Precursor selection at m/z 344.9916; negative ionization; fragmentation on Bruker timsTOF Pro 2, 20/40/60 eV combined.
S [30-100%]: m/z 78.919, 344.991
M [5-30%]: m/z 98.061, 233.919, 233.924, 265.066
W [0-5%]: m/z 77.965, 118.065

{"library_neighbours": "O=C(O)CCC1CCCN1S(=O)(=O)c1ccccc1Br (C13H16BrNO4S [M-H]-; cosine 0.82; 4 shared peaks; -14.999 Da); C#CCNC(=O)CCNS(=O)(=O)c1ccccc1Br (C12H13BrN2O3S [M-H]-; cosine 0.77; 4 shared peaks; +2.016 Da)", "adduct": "[M-H]-", "neutral_mass": "345.9987", "formula": "C12H15BrN2O3S", "fragments": "265.066 C12H13N2O3S-, 233.924 C6H5BrNO2S-, 98.061 C5H8NO-, 78.919 Br-, 77.965 NO2S-", "neutral_losses": "BrH (hydrogen bromide) to 265.066", "diagnostic_ions": "78.919 = bromide", "smiles": "O=C(CCNS(=O)(=O)c1ccccc1Br)NC1CC1", "name": "3-(2-bromobenzenesulfonamido)-N-cyclopropylpropanamide"}
